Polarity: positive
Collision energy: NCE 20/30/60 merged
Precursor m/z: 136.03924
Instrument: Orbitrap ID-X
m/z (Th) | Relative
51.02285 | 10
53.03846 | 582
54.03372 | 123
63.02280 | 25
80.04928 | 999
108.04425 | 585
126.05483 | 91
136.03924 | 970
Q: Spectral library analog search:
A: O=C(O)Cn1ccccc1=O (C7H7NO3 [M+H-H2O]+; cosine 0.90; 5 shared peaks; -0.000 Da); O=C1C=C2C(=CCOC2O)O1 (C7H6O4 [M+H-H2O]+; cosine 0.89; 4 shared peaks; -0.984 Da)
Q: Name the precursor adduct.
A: [M+H-H2O]+
Q: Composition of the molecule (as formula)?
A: C7H7NO3
Q: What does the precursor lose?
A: CO (carbon monoxide) to 108.04425
Q: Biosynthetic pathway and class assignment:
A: Amino acids and Peptides / Small peptides
Q: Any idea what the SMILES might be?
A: Nc1c(O)cccc1C(=O)O
Q: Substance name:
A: 2-Amino-3-hydroxybenzoic acid
